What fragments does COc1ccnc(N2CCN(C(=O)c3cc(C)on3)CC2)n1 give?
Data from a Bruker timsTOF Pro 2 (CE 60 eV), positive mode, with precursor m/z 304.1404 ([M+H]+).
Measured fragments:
BEGIN PEAKS
[70.0292, 144] "C3H4NO+"
[81.0454, 116] "C4H5N2+"
[82.0291, 101] "C4H4NO+"
[83.0611, 271] "C4H7N2+"
[93.0456, 168] "C5H5N2+"
[94.0433, 109]
[95.0616, 104] "C5H7N2+"
[96.0449, 117] "C5H6NO+"
[109.0406, 999] "C5H5N2O+"
[110.0246, 476] "C5H4NO2+"
[126.0673, 316] "C5H8N3O+"
[136.0516, 143] "C6H6N3O+"
[138.0671, 156] "C6H8N3O+"
[150.0672, 205] "C7H8N3O+"
[152.0827, 424] "C7H10N3O+"
[164.0830, 134] "C8H10N3O+"
END PEAKS
Collision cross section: 165.6
